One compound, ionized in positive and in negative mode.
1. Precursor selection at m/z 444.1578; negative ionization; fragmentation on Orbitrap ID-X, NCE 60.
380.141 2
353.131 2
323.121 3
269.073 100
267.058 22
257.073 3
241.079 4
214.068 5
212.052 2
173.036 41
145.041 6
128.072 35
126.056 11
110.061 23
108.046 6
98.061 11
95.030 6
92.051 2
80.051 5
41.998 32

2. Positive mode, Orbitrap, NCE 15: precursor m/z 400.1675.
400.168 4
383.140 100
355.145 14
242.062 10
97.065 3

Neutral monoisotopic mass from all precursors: 399.1596 from 444.1578 as [M+HCOO]-; 399.1602 from 400.1675 as [M+H]+.
Formula: C21H22FN3O4
Fragments: from the [M+H]+ precursor, 383.140 C21H20FN2O4+; 355.145 C20H20FN2O3+; 242.062 C14H9FNO2+
Smiles: NC(=O)C1(CNC(=O)c2cccc(NC(=O)c3ccc(F)cc3)c2)CCOCC1
